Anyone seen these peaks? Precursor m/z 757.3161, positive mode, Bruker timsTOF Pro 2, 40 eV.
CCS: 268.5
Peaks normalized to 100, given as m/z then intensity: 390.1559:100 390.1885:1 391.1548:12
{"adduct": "[2M+Na]+", "neutral_mass": "367.1644", "formula": "C19H21N5O3", "precursor_ion": "C38H42N10NaO6+"}
